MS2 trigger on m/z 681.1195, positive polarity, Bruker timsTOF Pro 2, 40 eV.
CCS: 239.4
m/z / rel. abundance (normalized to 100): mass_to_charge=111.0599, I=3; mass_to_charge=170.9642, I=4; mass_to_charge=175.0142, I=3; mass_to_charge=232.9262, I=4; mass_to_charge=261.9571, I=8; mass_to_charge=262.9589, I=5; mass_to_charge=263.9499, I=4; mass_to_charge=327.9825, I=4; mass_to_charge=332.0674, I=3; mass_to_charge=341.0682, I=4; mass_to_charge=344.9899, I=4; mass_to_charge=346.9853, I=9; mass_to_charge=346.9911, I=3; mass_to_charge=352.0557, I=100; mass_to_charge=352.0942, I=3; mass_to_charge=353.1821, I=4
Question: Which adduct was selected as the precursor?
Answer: [2M+Na]+
Question: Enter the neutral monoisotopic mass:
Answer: 329.0657
Question: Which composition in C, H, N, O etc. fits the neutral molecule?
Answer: C16H15N3OS2
Question: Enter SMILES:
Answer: Cc1nc(-c2cccc(C(=O)NC(C)c3nccs3)c2)cs1
